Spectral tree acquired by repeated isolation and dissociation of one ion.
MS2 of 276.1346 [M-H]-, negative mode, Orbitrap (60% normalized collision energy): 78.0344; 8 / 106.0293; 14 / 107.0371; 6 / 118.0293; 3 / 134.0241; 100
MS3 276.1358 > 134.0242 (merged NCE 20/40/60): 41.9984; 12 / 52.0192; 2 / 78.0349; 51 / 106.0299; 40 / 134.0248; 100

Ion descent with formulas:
C14H18N3O3- -(C7H14N2O)-> C7H4NO2-
Question: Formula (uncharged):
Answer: C14H19N3O3
Question: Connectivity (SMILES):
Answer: NCCOc1ccc(NC(=O)C2CCC(=O)NC2)cc1
